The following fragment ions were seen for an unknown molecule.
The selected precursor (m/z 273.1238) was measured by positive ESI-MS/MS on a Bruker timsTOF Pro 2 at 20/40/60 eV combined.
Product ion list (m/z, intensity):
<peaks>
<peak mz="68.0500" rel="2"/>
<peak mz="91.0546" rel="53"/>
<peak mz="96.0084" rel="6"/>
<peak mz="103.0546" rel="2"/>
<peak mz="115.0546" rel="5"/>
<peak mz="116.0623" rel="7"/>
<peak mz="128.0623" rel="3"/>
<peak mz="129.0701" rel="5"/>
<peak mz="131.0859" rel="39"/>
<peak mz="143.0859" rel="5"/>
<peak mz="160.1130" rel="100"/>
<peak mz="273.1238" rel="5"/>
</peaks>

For [M+H]+ the neutral molecule weighs 273.1238 - 1.0073 = 272.1165.
Taking C15H16N2O3 from the 27 candidates at 10 ppm (+1.6 ppm error, RDBE 9).
Given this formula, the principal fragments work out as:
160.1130 C11H14N+, loss of C4H3NO3
143.0859 C11H11+, loss of C4H6N2O3
131.0859 C10H11+, loss of C5H6N2O3
129.0701 C10H9+, loss of C5H8N2O3
116.0623 C9H8+, loss of C6H9N2O3
115.0546 C9H7+, loss of C6H10N2O3
96.0084 C4H2NO2+, loss of C11H15NO
91.0546 C7H7+, loss of C8H10N2O3; benzyl/tropylium
So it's O=C(O)c1coc(CN2CCCC2c2ccccc2)n1, which fits C15H16N2O3.
